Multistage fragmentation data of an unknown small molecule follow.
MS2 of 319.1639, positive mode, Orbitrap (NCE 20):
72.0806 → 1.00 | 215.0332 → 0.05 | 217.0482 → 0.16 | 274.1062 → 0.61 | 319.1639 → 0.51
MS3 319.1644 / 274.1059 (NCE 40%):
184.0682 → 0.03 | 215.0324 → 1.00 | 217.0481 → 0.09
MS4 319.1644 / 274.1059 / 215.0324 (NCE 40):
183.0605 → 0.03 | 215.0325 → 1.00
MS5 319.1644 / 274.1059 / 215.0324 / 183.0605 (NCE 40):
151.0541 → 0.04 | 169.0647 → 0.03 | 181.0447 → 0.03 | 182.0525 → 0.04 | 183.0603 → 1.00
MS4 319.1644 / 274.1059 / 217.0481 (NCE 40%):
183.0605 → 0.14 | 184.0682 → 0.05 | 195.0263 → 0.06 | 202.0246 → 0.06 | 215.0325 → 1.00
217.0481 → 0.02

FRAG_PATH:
C18H24FN2S+, minus C2H7N gives C16H17FNS+, minus C3H9N gives C13H8FS+, minus S gives C13H8F+
C18H24FN2S+, minus C2H7N gives C16H17FNS+, minus C3H7N gives C13H10FS+
{"adduct": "[M+H]+", "formula": "C18H23FN2S", "smiles": "CN(C)CCN(C)Cc1ccccc1Sc1ccccc1F"}
